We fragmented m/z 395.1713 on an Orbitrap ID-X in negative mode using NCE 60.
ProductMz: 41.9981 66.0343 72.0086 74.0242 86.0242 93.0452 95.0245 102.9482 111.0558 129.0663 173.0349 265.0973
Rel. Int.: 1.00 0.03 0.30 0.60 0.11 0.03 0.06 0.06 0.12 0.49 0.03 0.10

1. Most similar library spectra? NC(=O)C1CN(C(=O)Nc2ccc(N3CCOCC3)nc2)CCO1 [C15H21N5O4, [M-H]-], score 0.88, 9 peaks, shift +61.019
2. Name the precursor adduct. [M-H]-
3. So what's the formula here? C21H24N4O4
4. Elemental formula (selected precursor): C21H23N4O4-
5. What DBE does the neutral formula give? 12
6. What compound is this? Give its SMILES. Cc1ccc(C(=O)Nc2cccc(CNC(=O)N3CCOC(C(N)=O)C3)c2)cc1
